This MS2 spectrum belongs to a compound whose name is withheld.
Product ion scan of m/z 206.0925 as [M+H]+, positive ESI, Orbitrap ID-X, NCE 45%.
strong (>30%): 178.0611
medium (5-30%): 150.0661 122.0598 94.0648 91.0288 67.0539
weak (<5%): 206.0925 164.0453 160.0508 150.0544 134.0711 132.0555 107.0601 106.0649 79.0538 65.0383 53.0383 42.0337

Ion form [M+H]+; neutral M computed as 206.0925 - 1.0073 = 205.0852.
For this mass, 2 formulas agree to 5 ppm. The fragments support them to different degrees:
C10H11N3O2 +0.5 ppm, 100%
C5H12ClN7 +4.6 ppm, 24%
C10H11N3O2 explains m/z 134.0711 as C7H8N3+, a fragment for which C5H12ClN7 has no subformula.
In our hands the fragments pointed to C10H11N3O2: +0.5 ppm, RDBE 7.
Interpretation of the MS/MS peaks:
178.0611 C8H8N3O2+, loss of ethylene (C2H4)
150.0661 C7H8N3O+, loss of C3H4O
134.0711 C7H8N3+, loss of C3H4O2
Possible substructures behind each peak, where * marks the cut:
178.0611 *n1ncc2c(C(=O)O)cc(C)nc21
134.0711 *c1cc(C)nc2c1cnn2*
Answer: C10H11N3O2, CCn1ncc2c(C(=O)O)cc(C)nc21
